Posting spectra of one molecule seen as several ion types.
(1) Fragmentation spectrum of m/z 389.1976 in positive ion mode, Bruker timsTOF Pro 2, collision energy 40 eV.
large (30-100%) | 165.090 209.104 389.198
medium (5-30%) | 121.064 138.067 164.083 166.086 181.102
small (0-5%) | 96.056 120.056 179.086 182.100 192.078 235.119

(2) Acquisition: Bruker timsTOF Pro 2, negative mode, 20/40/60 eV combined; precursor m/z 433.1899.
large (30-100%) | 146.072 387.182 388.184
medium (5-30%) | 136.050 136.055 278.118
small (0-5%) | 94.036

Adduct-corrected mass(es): 388.1903 from 389.1976 as [M+H]+; 388.1917 from 433.1899 as [M+HCOO]-.
formula: C23H24N4O2
fragments: from the [M+H]+ precursor, 209.104 C9H13N4O2+, 181.102 C14H13+, 164.083 C8H10N3O+, 138.067 C6H8N3O+, 120.056 C6H6N3+
smiles: c1cc(-c2ccccc2)ccc1C(C)NC(=O)C1CC(O)CN1c1ccncn1
